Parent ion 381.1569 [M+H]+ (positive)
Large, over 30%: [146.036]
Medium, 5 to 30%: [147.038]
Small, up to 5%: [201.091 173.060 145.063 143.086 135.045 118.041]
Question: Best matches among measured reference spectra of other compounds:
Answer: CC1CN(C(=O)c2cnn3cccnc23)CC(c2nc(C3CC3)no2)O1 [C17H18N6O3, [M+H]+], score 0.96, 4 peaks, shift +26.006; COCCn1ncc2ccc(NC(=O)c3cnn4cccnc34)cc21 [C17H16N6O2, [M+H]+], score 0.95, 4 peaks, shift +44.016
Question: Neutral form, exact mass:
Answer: 380.1485
Question: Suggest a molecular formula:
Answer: C20H20N4O4
Question: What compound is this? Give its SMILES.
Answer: O=C(NCC1(c2ccc3c(c2)OCO3)CCOCC1)c1cnn2cccnc12
Question: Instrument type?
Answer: Bruker timsTOF Pro 2
Question: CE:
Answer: 40 eV
Question: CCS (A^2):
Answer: 189.8
